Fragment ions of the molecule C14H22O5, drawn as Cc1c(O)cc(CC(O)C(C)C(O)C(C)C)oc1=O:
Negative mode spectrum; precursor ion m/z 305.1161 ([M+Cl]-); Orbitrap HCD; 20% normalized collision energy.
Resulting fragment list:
high at m/z 139.0397 [C7H7O3-], 269.1382 [C14H21O5-].
mid at m/z 95.0499 [C6H7O-], 113.0604 [C6H9O2-].
low at m/z 153.0914 [C9H13O2-], 225.1485 [C13H21O3-].
